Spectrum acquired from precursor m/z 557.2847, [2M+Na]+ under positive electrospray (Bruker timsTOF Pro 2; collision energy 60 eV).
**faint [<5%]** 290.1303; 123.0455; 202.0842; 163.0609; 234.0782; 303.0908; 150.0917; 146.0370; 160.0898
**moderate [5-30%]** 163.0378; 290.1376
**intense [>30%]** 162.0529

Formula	C14H21NO4
Groups	carboxylic acid; amide; furan
Smiles	c1cc(CC)oc1C(=O)NC(C)(C)C(C)(C)C(=O)O
Name	3-[(5-ethylfuran-2-yl)formamido]-2,2,3-trimethylbutanoic acid
